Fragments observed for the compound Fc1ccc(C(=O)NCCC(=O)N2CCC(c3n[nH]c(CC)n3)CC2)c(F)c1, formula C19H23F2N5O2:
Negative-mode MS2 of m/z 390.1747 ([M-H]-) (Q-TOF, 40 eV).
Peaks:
Minor: 113.020 177.114. Moderate: 150.104 162.104. Major: 179.130 233.141.
Collision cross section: 187.4
